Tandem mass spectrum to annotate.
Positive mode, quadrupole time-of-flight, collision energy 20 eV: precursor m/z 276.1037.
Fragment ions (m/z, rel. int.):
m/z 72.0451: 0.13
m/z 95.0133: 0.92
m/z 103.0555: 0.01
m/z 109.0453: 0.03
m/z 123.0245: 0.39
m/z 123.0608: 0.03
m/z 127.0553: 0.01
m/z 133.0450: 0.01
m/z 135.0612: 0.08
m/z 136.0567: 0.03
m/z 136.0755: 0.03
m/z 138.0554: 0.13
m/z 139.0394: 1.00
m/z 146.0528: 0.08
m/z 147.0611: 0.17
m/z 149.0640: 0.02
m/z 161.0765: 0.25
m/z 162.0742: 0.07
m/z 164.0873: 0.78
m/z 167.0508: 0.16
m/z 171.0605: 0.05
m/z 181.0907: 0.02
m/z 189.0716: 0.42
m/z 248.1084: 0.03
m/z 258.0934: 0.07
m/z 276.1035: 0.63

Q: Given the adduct [M+H]+, what is the neutral mass? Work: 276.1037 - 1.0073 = 275.0964 Da.
Of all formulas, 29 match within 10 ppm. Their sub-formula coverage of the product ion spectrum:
C12H15F2NO4 -1.8 ppm, 79%
C6H16F2N5O3P +2.0 ppm, 80%
C15H14FNO3 +2.4 ppm, 99%
C10H15ClFN5O +5.5 ppm, 87%
C8H11F2N7O2 +8.0 ppm, 80%
Result: C15H14FNO3 explains the most MS/MS signal at +2.4 ppm, RDBE 9.
Here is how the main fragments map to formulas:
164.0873 C10H11FN+, loss of C5H4O3
147.0611 C10H8F+, loss of C5H7NO3
139.0394 C7H7O3+, loss of C8H8FN
138.0554 C7H8NO2+, loss of C8H7FO
123.0245 C7H4FO+, loss of C8H11NO2
95.0133 C5H3O2+, loss of C10H12FNO
72.0451 C3H6NO+, loss of C12H9FO2
Fragmentation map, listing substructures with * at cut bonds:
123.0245 *OC(*)c1ccc(F)cc1
95.0133 *C(=O)c1ccco1
Match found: C15H14FNO3 / O=C(c1ccco1)N1CCOC(c2ccc(F)cc2)C1
